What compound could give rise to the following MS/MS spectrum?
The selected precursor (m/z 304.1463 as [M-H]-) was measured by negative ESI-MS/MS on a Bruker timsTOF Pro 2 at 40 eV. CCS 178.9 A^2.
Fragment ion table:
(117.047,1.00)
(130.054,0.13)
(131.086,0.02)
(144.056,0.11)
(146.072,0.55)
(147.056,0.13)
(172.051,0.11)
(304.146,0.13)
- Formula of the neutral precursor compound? C19H19N3O
- 2D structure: Cc1cccc(C2(C(=O)NCc3nc4ccccc4[nH]3)CC2)c1
